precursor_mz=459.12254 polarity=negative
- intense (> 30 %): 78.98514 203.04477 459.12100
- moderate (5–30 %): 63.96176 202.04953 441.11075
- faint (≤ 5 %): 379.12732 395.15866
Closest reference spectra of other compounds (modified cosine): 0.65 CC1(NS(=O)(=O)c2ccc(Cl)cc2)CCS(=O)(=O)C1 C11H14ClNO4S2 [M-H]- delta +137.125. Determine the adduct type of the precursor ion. [M-H]-. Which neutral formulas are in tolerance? C22H24N2O7S (-1.3 ppm), C16H30Cl2N4O5S (-3.4 ppm), C22H20F3N4O2P (+4.8 ppm); 175 CHNOPSFCl formulas within 5 ppm. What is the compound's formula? C22H24N2O7S. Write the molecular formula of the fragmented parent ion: C22H23N2O7S-. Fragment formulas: 441.11075 C22H21N2O6S-; 379.12732 C21H19N2O5-; 203.04477 C10H7N2O3-; 202.04953 C11H8NO3-; 78.98514 CH3O2S-; 63.96176 O2S-. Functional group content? amide; imide; sulfone; methoxy; benzene ring. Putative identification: Apremilast. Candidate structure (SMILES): CCOc1cc(C(CS(C)(=O)=O)N2C(=O)c3cccc(NC(C)=O)c3C2=O)ccc1OC. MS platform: Orbitrap ID-X. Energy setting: NCE 20.
